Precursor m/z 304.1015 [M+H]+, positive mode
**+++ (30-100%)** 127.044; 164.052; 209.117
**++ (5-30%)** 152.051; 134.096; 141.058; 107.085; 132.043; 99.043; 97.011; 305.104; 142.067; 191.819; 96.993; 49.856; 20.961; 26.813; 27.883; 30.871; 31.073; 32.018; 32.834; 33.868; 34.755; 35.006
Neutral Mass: 303.0941
Candidate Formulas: C11H12F3N5O2 (-0.3 ppm), C13H18FNO4S (+0.5 ppm), C10H23Cl2N3OS (+1.1 ppm), C8H13F4N5O3 (-4.1 ppm), C10H17ClF3N3O2 (-6.3 ppm); 44 CHNOPSFCl formulas within 10 ppm
Formula: C13H18FNO4S
Fragments: 142.067 C7H9FNO+
Smiles: COc1cc(F)ccc1NS(=O)(=O)CC1(OC)CCC1
Instrument: Bruker timsTOF Pro 2
Collision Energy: stepped 20/40/60 eV
Ccs: 174.1
